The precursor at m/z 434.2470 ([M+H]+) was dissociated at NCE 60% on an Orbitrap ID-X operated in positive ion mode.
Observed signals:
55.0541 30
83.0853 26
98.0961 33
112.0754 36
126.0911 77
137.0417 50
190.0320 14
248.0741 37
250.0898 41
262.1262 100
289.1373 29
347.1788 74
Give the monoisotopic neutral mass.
433.2399
Formula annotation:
C23H35N3O3S
Annotated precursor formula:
C23H36N3O3S+
Peak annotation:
347.1788 C19H27N2O2S+, 262.1262 C15H20NOS+, 250.0898 C13H16NO2S+, 137.0417 C8H9S+, 126.0911 C7H12NO+
Equivalents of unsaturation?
8
Proposed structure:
O=C(NCCCN1CCOCC1)C1CCc2sc(C(=O)N3CCCCCC3)cc2C1
Identified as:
2-(AZEPANE-1-CARBONYL)-N-[3-(MORPHOLIN-4-YL)PROPYL]-4,5,6,7-TETRAHYDRO-1-BENZOTHIOPHENE-5-CARBOXAMIDE
